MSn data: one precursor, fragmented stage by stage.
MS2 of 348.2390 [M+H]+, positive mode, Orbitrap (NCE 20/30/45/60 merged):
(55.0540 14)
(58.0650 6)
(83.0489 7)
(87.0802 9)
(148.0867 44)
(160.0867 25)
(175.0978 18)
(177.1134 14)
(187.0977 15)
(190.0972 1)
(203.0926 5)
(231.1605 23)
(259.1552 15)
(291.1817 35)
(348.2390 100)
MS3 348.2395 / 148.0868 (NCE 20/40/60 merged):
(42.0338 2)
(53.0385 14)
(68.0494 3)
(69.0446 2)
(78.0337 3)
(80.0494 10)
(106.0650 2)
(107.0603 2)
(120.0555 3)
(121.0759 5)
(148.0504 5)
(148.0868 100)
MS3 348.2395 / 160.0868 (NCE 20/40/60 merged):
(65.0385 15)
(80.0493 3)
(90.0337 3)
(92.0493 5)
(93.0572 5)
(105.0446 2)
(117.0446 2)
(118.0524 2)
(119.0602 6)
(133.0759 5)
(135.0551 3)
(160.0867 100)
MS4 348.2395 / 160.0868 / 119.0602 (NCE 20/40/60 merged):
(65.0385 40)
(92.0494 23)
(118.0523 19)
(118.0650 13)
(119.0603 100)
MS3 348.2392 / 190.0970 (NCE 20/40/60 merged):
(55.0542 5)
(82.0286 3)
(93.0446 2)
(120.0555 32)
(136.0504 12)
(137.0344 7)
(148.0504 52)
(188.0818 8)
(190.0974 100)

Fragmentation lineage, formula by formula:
C18H30N5O2+, minus C10H20N2O2 gives C8H10N3+
C18H30N5O2+, minus C9H20N2O2 gives C9H10N3+, minus C2H3N gives C7H7N2+
C18H30N5O2+, minus C8H18N2O gives C10H12N3O+
1. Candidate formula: C18H29N5O2
2. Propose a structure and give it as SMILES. CCC(C)(OC)C(=O)N1CCc2nc(N3CCN(C)CC3)ncc2C1
